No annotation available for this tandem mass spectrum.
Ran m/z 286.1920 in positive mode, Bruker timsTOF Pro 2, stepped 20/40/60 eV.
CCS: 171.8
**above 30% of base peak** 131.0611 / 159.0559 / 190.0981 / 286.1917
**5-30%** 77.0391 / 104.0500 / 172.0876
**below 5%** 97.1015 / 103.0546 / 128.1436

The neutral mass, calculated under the [M+H]+ assumption, is 286.1920 - 1.0073 = 285.1847 Da.
Filtering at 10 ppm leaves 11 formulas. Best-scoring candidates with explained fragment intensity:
C9H25ClFN7 +1.1 ppm, 18%
C17H23N3O +2.1 ppm, 100%
C7H21F2N9O +3.5 ppm, 40%
C12H23F4N3 +6.7 ppm, 37%
C10H20FN9 +7.6 ppm, 8%
Anyone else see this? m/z 128.1436 fits C8H18N+ from C17H23N3O but nothing from C7H21F2N9O.
Formula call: C17H23N3O | +2.1 ppm | RDBE 8
Peak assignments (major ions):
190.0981 C10H12N3O+, loss of C7H12
172.0876 C10H10N3+, loss of C7H14O
159.0559 C9H7N2O+, loss of C8H17N
131.0611 C8H7N2+, loss of C9H17NO
77.0391 C6H5+, loss of C11H19N3O; phenyl
Here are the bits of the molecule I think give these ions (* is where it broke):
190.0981 *N(C)C(=O)Cc1n[nH]c2ccccc12
159.0559 *C(=O)Cc1n[nH]c2ccccc12
131.0611 *Cc1n[nH]c2ccccc12
Conclusion: N-cycloheptyl-2-(1H-indazol-3-yl)-N-methylacetamide, C17H23N3O, CN(C(=O)Cc1n[nH]c2ccccc12)C1CCCCCC1.
